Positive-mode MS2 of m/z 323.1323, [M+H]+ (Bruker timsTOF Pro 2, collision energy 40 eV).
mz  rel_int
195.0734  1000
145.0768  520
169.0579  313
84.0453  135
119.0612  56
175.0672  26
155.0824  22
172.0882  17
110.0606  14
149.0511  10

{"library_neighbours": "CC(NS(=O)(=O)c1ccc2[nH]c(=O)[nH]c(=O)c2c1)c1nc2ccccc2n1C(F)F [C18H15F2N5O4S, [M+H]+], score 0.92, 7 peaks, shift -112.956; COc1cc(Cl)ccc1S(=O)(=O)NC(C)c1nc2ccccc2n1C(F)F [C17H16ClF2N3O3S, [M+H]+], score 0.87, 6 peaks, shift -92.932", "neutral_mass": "322.1241", "formula": "C15H16F2N4O2", "fragments": "195.0734 C10H9F2N2+; 169.0579 C8H7F2N2+; 84.0453 C4H6NO+", "smiles": "CC(NC(=O)C1CCC(=O)N1)c1nc2ccccc2n1C(F)F", "name": "(2R)-N-{1-[1-(difluoromethyl)-1H-1,3-benzodiazol-2-yl]ethyl}-5-oxopyrrolidine-2-carboxamide"}
